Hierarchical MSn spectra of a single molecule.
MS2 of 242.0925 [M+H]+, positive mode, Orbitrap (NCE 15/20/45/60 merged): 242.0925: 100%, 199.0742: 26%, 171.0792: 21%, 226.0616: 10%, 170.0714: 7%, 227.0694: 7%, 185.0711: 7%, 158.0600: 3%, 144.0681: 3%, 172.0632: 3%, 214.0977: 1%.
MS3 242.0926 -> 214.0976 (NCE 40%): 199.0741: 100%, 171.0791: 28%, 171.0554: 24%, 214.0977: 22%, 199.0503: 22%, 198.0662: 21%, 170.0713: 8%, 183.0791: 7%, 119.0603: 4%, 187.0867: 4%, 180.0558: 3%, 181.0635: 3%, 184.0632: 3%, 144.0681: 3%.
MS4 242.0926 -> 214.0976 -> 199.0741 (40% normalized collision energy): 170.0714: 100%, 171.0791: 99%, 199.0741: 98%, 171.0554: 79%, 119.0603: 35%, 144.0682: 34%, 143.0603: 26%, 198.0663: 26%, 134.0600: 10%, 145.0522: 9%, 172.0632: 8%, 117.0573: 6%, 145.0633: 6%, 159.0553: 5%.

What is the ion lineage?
C13H12N3O2+ -(CO)-> C12H12N3O+ -(CH3)-> C11H9N3O+
Neutral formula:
C13H11N3O2
Suggested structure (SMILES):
COc1ccc2c(c1)C(=Cc1cnc[nH]1)C(=O)N2
